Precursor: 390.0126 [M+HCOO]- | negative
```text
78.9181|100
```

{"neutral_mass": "345.0147", "formula": "C12H16BrN3O2S", "fragments": "78.9181 Br-", "smiles": "CN1CC(NC(=O)NCc2ccsc2Br)CCC1=O", "instrument": "Bruker timsTOF Pro 2", "collision_energy": "40 eV", "ccs": "252.3"}
